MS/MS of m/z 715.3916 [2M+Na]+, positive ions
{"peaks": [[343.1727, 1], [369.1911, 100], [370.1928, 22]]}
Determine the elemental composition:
C18H26N4O3
Precursor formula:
C36H52N8NaO6+
MS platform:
Bruker timsTOF Pro 2
Energy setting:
40 eV
CCS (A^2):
278.3
